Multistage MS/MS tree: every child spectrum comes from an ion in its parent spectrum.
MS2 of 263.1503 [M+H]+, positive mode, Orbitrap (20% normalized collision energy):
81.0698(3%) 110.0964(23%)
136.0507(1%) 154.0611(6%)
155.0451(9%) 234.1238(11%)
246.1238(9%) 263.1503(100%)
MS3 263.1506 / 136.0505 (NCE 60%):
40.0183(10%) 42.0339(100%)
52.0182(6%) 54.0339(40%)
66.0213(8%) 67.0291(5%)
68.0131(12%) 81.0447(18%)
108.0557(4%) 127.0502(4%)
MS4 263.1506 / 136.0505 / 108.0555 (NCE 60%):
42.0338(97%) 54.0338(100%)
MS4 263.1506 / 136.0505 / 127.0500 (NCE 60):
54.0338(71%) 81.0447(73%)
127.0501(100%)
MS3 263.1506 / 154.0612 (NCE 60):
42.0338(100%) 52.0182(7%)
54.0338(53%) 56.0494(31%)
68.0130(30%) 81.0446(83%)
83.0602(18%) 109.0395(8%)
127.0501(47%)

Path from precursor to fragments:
C13H19N4O2+, minus C7H13NO gives C6H6N3O+, minus CO gives C5H6N3+
C13H19N4O2+, minus C7H11N gives C6H8N3O2+
formula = C13H18N4O2
smiles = Cn1cc(C(=O)NC2CCNC23CCC3)ncc1=O
